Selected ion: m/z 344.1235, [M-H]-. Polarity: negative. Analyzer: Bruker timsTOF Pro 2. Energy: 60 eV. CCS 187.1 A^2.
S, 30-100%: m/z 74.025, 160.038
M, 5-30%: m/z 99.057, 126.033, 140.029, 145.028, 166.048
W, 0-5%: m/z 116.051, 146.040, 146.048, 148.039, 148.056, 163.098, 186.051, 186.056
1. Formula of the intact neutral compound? C15H18F3N3O3
2. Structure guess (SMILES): O=C(O)CNC(=O)CN1CCN(c2ccc(C(F)(F)F)cc2)CC1
3. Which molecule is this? 2-(2-{4-[4-(trifluoromethyl)phenyl]piperazin-1-yl}acetamido)acetic acid
